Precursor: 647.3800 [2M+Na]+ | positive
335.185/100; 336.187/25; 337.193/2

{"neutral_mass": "312.1950", "formula": "C18H24N4O", "instrument": "Bruker timsTOF Pro 2", "collision_energy": "20/40/60 eV combined", "ccs": "258.6"}
